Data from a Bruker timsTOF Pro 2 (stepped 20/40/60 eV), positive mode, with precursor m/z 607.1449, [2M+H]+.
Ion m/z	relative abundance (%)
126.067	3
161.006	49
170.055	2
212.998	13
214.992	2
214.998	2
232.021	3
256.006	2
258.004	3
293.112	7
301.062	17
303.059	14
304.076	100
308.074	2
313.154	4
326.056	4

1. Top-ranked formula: C14H13N3O3S
2. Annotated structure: O=C(NCCN1C(=O)CNC1=O)c1csc2ccccc12
